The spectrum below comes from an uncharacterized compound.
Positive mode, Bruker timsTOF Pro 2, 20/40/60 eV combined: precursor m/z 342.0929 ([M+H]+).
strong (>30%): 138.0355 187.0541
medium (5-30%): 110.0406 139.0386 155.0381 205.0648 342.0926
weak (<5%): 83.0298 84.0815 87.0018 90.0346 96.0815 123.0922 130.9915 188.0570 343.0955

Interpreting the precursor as [M+H]+ gives M = 342.0929 - 1.0073, i.e. 341.0856 Da.
86 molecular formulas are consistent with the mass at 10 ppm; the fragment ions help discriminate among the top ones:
C11H17F2N3O5S -0.2 ppm, 98%
C14H14ClF2N5O +0.4 ppm, 98%
C14H16FN3O4S +3.1 ppm, 98%
Fragment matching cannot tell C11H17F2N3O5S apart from C14H16FN3O4S; the correct formula is C14H16FN3O4S (+3.1 ppm, RDBE 8).
Consistent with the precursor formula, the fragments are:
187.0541 C7H11N2O2S+, loss of C7H6FNO2
138.0355 C7H5FNO+, loss of C7H12N2O3S
130.9915 C3H3N2O2S+, loss of C11H14FNO2
110.0406 C6H5FN+, loss of C8H12N2O4S
Fragment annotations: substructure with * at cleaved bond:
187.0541 *S(=O)(=O)c1cn(CC(C)C)cn1
138.0355 *Nc1ccc(C(*)=O)cc1F
130.9915 *n1cnc(S(*)(=O)=O)c1
110.0406 *Nc1ccc(*)cc1F
Confirmed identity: 3-fluoro-4-[1-(2-methylpropyl)-1H-imidazole-4-sulfonamido]benzoic acid, C14H16FN3O4S, CC(C)Cn1cnc(S(=O)(=O)Nc2ccc(C(=O)O)cc2F)c1
